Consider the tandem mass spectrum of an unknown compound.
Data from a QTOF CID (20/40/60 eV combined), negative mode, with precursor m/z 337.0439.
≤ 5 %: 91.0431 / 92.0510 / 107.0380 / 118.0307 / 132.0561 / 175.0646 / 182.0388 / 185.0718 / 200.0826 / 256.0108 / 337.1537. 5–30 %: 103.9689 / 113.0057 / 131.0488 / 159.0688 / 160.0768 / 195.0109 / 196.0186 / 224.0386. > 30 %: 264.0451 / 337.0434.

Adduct [M-H]- -> M = 337.0439 + 1.0073 = 338.0512 Da
Mass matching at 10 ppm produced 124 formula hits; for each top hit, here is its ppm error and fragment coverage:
C13H14N4O3S2 +1.3 ppm, 100%
C10H10ClF3N6O2 +1.7 ppm, 100%
C10H15FN4O4S2 -2.1 ppm, 100%
C9H10F3N6O3P +2.3 ppm, 100%
Equal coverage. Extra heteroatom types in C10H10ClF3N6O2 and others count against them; C13H14N4O3S2 stands (+1.3 ppm, RDBE 9).
Fragment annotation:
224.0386 C10H10NO3S-, loss of C3H3N3S
195.0109 C9H7O3S-, loss of C4H6N4S
160.0768 C10H10NO-, loss of C3H3N3O2S2
131.0488 C9H7O-, loss of C4H6N4O2S2
113.0057 C5H5OS-, loss of C8H8N4O2S
Annotated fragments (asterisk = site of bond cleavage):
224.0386 *S(=O)(=O)c1ccc(NC(=O)C2CC2)cc1
160.0768 *c1ccc(NC(=O)C2CC2)cc1
Note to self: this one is Cc1nnc(NS(=O)(=O)c2ccc(NC(=O)C3CC3)cc2)s1, C13H14N4O3S2.
